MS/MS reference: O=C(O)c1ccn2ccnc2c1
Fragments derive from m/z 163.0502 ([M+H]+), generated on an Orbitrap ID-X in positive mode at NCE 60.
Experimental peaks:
m/z 117.044, h 1.000; m/z 78.034, h 0.643; m/z 96.044, h 0.628; m/z 119.060, h 0.375; m/z 135.055, h 0.334; m/z 118.052, h 0.220; m/z 90.034, h 0.147; m/z 51.023, h 0.123; m/z 163.050, h 0.104; m/z 66.034, h 0.081; m/z 63.023, h 0.072; m/z 79.041, h 0.042; m/z 65.038, h 0.025; m/z 45.033, h 0.025; m/z 108.044, h 0.023
